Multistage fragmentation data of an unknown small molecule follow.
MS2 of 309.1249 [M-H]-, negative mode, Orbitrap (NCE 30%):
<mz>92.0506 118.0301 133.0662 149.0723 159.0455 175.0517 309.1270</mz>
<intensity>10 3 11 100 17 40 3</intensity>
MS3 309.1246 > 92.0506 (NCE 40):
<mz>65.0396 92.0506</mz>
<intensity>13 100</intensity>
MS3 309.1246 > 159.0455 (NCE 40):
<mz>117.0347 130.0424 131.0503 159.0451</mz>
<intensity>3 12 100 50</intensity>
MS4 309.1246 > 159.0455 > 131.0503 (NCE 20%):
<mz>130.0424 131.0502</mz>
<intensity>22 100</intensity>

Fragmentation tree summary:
C18H17N2O3- -(C12H11NO3)-> C6H6N-
C18H17N2O3- -(C8H10N2O)-> C10H7O2- -(CO)-> C9H7O-
Formula	C18H18N2O3
Smiles	CNC(=O)c1cccc(NC(=O)C2CCOc3ccccc32)c1
